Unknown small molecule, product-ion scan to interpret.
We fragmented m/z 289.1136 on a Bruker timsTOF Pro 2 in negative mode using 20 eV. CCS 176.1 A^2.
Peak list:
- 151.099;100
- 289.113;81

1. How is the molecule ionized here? [M-H]-
2. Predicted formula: C14H18N4OS
3. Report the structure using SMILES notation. O=C(CCc1cccs1)N1CCC(c2nnc[nH]2)CC1
4. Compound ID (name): 3-(thiophen-2-yl)-1-[4-(4H-1,2,4-triazol-3-yl)piperidin-1-yl]propan-1-one
